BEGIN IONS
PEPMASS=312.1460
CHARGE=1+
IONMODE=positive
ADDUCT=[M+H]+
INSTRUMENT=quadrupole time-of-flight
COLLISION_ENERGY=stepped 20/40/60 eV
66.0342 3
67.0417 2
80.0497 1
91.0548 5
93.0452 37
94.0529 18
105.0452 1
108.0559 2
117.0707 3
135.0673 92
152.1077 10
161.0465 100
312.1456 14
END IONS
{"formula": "C16H17N5O2", "smiles": "O=C(Nc1nnc2ccccn12)NC(CO)Cc1ccccc1"}
